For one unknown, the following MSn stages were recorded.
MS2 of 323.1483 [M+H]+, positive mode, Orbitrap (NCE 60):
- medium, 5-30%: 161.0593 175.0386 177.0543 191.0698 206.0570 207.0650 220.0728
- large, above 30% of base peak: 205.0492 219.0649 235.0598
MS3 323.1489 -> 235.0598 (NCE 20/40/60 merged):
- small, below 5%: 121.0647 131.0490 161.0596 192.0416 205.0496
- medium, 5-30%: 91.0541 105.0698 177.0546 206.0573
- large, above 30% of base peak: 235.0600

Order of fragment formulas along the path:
C17H23O6+ -(C5H12O)-> C12H11O5+
Question: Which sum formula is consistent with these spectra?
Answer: C17H22O6
Question: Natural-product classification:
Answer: Shikimates and Phenylpropanoids / Coumarins / Simple coumarins
Question: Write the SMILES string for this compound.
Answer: COc1cc2oc(=O)ccc2c(OC)c1CC(O)C(C)(C)OC
Question: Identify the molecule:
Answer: 6-[(2S)-2-hydroxy-3-methoxy-3-methylbutyl]-5,7-dimethoxychromen-2-one
Question: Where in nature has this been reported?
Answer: Toddalia asiatica
